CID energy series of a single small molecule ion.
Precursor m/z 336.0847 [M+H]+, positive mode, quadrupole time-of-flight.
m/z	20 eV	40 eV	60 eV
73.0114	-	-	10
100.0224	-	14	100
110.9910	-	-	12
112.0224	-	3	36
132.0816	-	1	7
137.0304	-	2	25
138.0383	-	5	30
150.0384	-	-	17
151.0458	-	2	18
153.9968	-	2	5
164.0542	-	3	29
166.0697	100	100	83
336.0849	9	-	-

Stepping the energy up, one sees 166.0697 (C9H12NS+) lose its lead to 100.0224 (C4H6NS+).
Identify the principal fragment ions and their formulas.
166.0697 C9H12NS+; 164.0542 C9H10NS+; 151.0458 C8H9NS+; 150.0384 C8H8NS+; 138.0383 C7H8NS+; 137.0304 C7H7NS+; 112.0224 C5H6NS+; 110.9910 C5H3OS+
Formula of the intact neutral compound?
C15H17N3O2S2
Compound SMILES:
Cc1csc(C2(NC(=O)c3ccc(C(N)=O)s3)CCCC2)n1
